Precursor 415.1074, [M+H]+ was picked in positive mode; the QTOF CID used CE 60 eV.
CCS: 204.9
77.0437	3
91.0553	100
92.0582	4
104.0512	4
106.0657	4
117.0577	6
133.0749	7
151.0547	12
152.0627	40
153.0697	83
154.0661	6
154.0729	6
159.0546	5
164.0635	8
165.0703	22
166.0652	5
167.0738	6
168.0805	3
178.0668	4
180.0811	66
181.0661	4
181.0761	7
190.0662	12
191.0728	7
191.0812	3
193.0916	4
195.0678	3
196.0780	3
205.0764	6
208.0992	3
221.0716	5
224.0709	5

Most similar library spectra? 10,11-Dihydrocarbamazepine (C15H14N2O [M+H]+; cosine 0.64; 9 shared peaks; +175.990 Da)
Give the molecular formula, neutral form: C19H18N4O5S
Key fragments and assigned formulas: 133.0749 C8H9N2+; 106.0657 C7H8N+; 91.0553 C7H7+
Which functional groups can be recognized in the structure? sulfonamide, benzene ring
Predicted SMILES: CN(C)S(=O)(=O)c1ccc2c(c1)oc(=O)n2Cc1nc(Cc2ccccc2)no1
